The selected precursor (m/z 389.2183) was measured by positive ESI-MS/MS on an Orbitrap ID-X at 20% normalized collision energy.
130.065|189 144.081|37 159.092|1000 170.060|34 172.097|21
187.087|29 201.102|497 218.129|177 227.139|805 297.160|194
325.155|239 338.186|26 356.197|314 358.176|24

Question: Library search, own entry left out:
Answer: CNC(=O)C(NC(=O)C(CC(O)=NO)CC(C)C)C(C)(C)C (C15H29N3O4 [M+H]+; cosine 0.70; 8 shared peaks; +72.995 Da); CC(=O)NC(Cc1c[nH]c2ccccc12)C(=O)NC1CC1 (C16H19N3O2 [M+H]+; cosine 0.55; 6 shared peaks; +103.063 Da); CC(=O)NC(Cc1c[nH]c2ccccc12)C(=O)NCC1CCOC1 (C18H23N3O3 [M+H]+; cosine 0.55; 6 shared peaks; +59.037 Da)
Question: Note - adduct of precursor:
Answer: [M+H]+
Question: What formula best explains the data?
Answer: C20H28N4O4
Question: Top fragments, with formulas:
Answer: 227.139 C11H19N2O3+, 201.102 C12H13N2O+, 159.092 C10H11N2+
Question: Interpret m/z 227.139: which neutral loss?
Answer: C9H10N2O
Question: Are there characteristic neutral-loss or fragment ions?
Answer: 159.092 = tryptophan immonium; 130.065 = indolylmethyl (quinolinium)
Question: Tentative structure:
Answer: CNC(=O)C(Cc1c[nH]c2ccccc12)NC(=O)C(CC(=O)NO)CC(C)C
Question: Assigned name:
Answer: Ilomastat
